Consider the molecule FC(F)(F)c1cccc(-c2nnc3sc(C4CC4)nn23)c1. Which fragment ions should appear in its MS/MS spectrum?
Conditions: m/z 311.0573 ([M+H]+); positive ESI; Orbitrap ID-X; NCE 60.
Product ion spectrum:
peaks = [(41.038, 0.20, "C3H5+"), (44.979, 0.25), (54.034, 0.06), (55.041, 0.06), (67.041, 0.11), (73.993, 0.04), (81.044, 0.04), (83.990, 0.04), (85.010, 0.90), (98.006, 0.08), (145.026, 0.05, "C7H4F3+"), (171.029, 0.14), (172.037, 1.00), (190.047, 0.08), (212.043, 0.08), (229.004, 0.14), (245.023, 0.04), (251.020, 0.04, "C10H5F2N4S+"), (271.026, 0.25, "C10H6F3N4S+")]
